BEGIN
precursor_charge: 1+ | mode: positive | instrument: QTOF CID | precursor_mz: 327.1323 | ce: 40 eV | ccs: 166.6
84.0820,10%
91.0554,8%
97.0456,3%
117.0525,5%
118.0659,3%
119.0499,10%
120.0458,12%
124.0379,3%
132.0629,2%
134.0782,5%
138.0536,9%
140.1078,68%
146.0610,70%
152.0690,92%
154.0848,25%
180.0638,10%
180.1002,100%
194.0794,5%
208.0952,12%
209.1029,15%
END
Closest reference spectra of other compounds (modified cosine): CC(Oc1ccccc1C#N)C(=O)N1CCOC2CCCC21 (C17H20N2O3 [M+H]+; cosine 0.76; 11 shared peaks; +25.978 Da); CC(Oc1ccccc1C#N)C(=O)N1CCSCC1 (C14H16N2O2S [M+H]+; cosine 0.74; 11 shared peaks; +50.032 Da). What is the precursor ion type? [M+H]+. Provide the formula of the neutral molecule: C16H17F3N2O2. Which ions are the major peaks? 209.1029 C9H14F3NO+, 208.0952 C9H13F3NO+, 180.1002 C8H13F3N+, 180.0638 C7H9F3NO+, 154.0848 C6H11F3N+, 152.0690 C6H9F3N+, 140.1078 C8H14NO+, 84.0820 C5H10N+. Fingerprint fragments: 84.0820 = tetrahydropyridinium (piperidine type). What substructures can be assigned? amide; nitrile; benzene ring; piperidine; trifluoromethyl. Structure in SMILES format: CC(Oc1ccccc1C#N)C(=O)N1CCCC(C(F)(F)F)C1. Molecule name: 2-({1-oxo-1-[3-(trifluoromethyl)piperidin-1-yl]propan-2-yl}oxy)benzonitrile.
